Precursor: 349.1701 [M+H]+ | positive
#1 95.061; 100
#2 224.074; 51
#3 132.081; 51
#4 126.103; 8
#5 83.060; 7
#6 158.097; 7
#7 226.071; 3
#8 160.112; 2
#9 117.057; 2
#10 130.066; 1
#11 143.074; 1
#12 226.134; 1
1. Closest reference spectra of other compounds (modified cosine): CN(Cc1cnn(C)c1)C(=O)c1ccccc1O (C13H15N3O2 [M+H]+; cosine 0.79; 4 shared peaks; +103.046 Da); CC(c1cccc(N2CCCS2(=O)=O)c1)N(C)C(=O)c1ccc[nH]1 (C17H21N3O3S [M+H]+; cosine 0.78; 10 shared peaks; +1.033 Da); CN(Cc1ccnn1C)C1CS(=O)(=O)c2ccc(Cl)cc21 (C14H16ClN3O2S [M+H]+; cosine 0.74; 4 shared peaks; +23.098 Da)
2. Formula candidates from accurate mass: C17H24N4O2S (+2.4 ppm), C14H23ClF2N6 (-3.6 ppm), C18H25N2O3P (+7.3 ppm); 55 CHNOPSFCl formulas within 10 ppm
3. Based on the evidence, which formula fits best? C17H24N4O2S
4. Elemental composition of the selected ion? C17H25N4O2S+
5. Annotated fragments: 224.074 C11H14NO2S+; 132.081 C9H10N+; 95.061 C5H7N2+
6. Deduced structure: CC(c1cccc(N2CCCS2(=O)=O)c1)N(C)Cc1nccn1C
7. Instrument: Bruker timsTOF Pro 2
8. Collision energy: 40 eV
9. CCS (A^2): 174.3
